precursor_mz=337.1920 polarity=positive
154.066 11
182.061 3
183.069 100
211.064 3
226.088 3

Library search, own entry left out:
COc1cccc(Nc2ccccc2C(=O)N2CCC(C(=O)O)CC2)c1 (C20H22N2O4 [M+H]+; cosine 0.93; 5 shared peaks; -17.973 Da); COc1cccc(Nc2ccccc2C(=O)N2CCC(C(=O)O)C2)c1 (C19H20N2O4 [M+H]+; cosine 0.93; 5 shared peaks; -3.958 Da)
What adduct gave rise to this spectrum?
[M+H]+
Candidate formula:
C21H24N2O2
Write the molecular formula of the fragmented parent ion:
C21H25N2O2+
MS2 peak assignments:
226.088 C14H12NO2+; 211.064 C13H9NO2+; 183.069 C12H9NO+; 154.066 C11H8N+
Sum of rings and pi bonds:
11
Predicted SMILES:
COc1cccc(Nc2ccccc2C(=O)N2CCC(C3CC3)C2)c1
MS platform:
Bruker timsTOF Pro 2
Energy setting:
60 eV
Collision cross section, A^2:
180.5
